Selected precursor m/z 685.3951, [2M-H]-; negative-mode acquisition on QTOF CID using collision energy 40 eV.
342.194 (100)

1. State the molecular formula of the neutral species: C18H25N5O2
2. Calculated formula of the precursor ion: C36H49N10O4-
3. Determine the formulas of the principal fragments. 342.194 C18H24N5O2-
